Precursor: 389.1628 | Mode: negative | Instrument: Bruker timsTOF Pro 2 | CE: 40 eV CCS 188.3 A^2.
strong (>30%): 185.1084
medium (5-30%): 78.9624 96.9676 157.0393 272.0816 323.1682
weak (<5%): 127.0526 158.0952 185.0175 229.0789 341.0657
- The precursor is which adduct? [M+HCOO]-
- Which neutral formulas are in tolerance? C18H21FN4O2 (-0.7 ppm), C13H24F4N4S (-3.4 ppm), C11H26F2N6S2 (+5.1 ppm), C14H17FN10 (+7.1 ppm); 51 CHNOPSFCl formulas within 10 ppm
- What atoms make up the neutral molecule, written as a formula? C18H21FN4O2
- Which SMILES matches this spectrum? Cc1ccc(C)c(-n2ncc(C(=O)N3CC(F)CC3C(N)=O)c2C)c1
- Annotated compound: (2S,4R)-1-[1-(2,5-dimethylphenyl)-5-methyl-1H-pyrazole-4-carbonyl]-4-fluoropyrrolidine-2-carboxamide
